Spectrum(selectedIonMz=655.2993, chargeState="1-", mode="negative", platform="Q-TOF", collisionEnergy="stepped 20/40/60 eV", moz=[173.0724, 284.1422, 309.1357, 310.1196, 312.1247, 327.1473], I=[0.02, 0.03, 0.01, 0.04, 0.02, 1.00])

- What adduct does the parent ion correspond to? [2M-H]-
- So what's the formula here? C17H20N4O3
- Formula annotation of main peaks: 327.1473 C17H19N4O3-, 310.1196 C17H16N3O3-
- SMILES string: COc1cccc(-c2cc(C(=O)N3CCC(C(N)=O)CC3)[nH]n2)c1
